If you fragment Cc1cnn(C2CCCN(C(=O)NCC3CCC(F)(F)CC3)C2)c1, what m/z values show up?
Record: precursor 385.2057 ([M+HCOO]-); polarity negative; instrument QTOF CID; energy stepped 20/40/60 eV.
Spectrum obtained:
**tall [> 30 %]** 339.200 [C17H25F2N4O-]
**medium [5–30 %]** 81.047; 319.193 [C17H24FN4O-]; 257.147 [C13H19F2N2O-]
**short [≤ 5 %]** 385.203; 319.183
CCS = 193.4
